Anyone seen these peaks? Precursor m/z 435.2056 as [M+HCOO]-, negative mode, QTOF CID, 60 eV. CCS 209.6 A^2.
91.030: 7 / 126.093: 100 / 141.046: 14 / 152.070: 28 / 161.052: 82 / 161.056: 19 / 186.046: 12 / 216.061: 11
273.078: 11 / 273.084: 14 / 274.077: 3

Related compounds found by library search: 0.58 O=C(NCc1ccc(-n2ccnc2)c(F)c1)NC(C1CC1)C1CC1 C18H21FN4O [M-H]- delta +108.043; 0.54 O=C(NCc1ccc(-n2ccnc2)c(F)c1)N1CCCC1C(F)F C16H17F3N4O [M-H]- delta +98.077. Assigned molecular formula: C20H27FN4O3. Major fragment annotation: 161.052 C9H6FN2-, 152.070 C8H10NO2-, 141.046 C9H5N2-, 126.093 C7H12NO-. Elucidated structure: CCOC1CC(O)(CNC(=O)NCc2ccc(-n3ccnc3)c(F)c2)C1(C)C.
